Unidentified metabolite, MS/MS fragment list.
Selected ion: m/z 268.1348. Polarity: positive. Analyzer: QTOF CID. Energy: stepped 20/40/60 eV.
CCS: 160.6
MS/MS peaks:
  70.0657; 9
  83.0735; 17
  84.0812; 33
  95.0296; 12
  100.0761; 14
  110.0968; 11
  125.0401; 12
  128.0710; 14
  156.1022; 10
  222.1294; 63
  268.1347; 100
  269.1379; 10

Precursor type [M+H]+; M(neutral) = 268.1348 - 1.0073 = 267.1275 Da.
There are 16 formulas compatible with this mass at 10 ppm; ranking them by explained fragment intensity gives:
C14H18FNO3 +1.7 ppm, 95%
C8H19FN5O2P +5.6 ppm, 83%
C17H17NO2 +6.0 ppm, 83%
Evidence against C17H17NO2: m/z 95.0296 is matched only by C6H4F+ from C14H18FNO3.
The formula C14H18FNO3 best accounts for the observed fragments, at +1.7 ppm and RDBE 6.
Product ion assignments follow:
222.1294 C13H17FNO+, loss of formic acid (or H2O + CO) (CH2O2)
128.0710 C6H10NO2+, loss of C8H9FO
125.0401 C7H6FO+, loss of C7H13NO2
100.0761 C5H10NO+, loss of C9H9FO2
95.0296 C6H4F+, loss of C8H15NO3
84.0812 C5H10N+, loss of C9H9FO3
83.0735 C5H9N+, loss of C9H10FO3
Annotated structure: (2R)-1-[3-(4-fluorophenoxy)propyl]pyrrolidine-2-carboxylic acid (C14H18FNO3), O=C(O)C1CCCN1CCCOc1ccc(F)cc1
